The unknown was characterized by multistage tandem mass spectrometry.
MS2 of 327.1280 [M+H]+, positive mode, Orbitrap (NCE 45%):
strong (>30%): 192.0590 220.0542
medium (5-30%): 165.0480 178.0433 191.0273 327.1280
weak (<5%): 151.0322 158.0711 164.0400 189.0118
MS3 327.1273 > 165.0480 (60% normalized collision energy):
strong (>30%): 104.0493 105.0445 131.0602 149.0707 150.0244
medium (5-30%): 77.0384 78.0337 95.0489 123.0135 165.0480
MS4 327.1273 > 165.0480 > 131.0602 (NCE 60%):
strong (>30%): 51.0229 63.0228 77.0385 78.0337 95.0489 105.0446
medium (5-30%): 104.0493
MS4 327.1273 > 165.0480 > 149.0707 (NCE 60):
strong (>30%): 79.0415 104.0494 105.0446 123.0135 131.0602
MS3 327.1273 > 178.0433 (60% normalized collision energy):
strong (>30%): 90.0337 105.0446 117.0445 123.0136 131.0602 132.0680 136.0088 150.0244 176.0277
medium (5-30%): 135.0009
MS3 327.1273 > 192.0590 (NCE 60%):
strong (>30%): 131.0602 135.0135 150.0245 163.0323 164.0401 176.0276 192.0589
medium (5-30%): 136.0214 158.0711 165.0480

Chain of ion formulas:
C17H19N4OS+ -(C9H11NO)-> C8H8N3S+
C17H19N4OS+ -(C8H9NO)-> C9H10N3S+
1. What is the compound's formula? C17H18N4OS
2. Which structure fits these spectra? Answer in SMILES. CN(C)c1ccnc2sc(C(=O)NCc3ccccc3)c(N)c12
